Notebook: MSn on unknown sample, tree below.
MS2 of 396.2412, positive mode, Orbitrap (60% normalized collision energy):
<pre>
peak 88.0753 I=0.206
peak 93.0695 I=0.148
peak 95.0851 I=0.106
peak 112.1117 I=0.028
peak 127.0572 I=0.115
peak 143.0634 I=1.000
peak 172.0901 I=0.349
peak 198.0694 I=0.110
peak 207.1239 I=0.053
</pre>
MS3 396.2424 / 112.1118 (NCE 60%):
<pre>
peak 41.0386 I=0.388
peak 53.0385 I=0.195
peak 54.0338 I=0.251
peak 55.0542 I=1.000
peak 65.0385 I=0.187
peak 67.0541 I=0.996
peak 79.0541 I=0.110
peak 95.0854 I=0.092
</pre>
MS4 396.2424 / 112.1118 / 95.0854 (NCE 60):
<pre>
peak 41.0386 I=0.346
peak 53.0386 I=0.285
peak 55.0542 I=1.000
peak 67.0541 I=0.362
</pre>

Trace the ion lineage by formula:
C19H34N5O2S+, minus C12H20N4O2S gives C7H14N+, minus H3N gives C7H11+
Q: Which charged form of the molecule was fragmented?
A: [M+H]+
Q: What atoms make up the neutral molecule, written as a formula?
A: C19H33N5O2S
Q: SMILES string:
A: CC(C)(C)c1nnc(CNC(=O)NCC2(N3CCOCC3)CCCCC2)s1
